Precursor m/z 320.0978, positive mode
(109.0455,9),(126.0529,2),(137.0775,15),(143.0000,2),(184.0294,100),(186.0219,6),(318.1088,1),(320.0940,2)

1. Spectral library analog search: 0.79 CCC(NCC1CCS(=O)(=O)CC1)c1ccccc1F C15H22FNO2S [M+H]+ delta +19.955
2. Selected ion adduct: [M+H]+
3. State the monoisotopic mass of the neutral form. 319.0903
4. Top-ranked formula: C14H14FN5OS
5. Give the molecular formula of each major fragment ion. 184.0294 C5H6N5OS+, 137.0775 C9H10F+, 109.0455 C7H6F+
6. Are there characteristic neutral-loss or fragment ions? 109.0455 = fluorobenzyl
7. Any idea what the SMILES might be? c1(F)ccc(C(CC)Sc2nnc3nc(O)c(C)nn23)cc1
8. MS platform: Bruker timsTOF Pro 2
9. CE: 20 eV
10. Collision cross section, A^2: 169.5
